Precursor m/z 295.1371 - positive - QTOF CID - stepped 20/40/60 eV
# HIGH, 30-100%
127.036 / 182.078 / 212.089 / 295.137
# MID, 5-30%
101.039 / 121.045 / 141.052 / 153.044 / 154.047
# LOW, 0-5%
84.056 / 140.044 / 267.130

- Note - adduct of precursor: [M+H]+
- Top-ranked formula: C14H16F2N4O
- Which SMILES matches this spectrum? Cn1nncc1CN1CCOC(c2ccc(F)cc2F)C1
